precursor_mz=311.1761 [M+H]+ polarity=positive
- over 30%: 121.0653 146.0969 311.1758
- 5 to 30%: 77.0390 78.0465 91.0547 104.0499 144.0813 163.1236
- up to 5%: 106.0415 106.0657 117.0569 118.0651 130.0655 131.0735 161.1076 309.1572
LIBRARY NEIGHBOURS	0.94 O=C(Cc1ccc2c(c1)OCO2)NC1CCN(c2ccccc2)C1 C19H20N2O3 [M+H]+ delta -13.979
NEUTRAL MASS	310.1681
CANDIDATE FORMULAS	C19H22N2O2 (+2.2 ppm), C14H22F4N2O (+6.4 ppm), C14H28FO4P (-6.8 ppm); 25 CHNOPSFCl formulas within 10 ppm
FORMULA	C19H22N2O2
FRAGMENTS	163.1236 C10H15N2+; 146.0969 C10H12N+; 144.0813 C10H10N+; 121.0653 C8H9O+; 104.0499 C7H6N+; 91.0547 C7H7+; 78.0465 C6H6+; 77.0390 C6H5+
DIAGNOSTIC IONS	121.0653 = methoxybenzyl; 91.0547 = benzyl/tropylium; 77.0390 = phenyl
SMILES	COc1ccc(CC(=O)NC2CCN(c3ccccc3)C2)cc1
INSTRUMENT	Bruker timsTOF Pro 2
COLLISION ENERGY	20/40/60 eV combined
CCS	178.8
